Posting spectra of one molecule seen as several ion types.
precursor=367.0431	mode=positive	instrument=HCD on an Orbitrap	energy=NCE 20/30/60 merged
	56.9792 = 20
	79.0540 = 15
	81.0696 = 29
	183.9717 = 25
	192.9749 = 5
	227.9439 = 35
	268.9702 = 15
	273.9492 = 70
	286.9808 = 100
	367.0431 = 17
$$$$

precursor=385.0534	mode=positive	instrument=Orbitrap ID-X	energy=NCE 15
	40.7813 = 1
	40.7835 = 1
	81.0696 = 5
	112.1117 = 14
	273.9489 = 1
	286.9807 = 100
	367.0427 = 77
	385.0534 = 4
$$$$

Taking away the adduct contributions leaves 384.0464 from 367.0431 as [M+H-H2O]+, 384.0461 from 385.0534 as [M+H]+.
formula	C17H18Cl2N2O2S
fragments	from the [M+H-H2O]+ precursor, 286.9808 C11H9Cl2N2OS+, 268.9702 C11H7Cl2N2S+, 227.9439 C9H4Cl2NS+, 81.0696 C6H9+, 79.0540 C6H7+
smiles	CN(CC1(O)CCCC1)C(=O)c1csc(-c2ccc(Cl)cc2Cl)n1
